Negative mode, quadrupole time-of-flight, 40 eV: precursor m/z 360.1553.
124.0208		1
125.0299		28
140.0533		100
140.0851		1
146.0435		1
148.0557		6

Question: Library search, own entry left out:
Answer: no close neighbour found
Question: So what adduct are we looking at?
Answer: [M-H]-
Question: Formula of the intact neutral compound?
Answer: C19H24FN3OS
Question: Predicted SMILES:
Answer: CC(NC(=O)N1CCc2cc(F)ccc2C1)c1nc(C(C)(C)C)cs1
